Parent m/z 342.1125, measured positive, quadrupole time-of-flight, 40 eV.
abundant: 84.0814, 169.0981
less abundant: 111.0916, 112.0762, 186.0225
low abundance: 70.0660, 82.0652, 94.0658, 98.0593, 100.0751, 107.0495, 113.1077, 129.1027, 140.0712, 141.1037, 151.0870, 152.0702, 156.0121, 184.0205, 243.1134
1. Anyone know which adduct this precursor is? [M+H]+
2. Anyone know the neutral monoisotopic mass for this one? 341.1045
3. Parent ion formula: C14H20N3O5S+
4. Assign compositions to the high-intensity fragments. 186.0225 C7H8NO3S+; 169.0981 C8H13N2O2+; 151.0870 C8H11N2O+; 141.1037 C7H13N2O+; 113.1077 C6H13N2+; 112.0762 C6H10NO+; 111.0916 C6H11N2+; 84.0814 C5H10N+
5. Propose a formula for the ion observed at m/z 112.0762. C6H10NO+
6. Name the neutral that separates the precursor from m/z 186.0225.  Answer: C7H12N2O2
7. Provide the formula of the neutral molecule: C14H19N3O5S
8. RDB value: 7
9. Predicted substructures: amide; lactam; sulfonamide; benzene ring
10. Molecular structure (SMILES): NS(=O)(=O)c1ccc(OCC(=O)NC2CCCCNC2=O)cc1
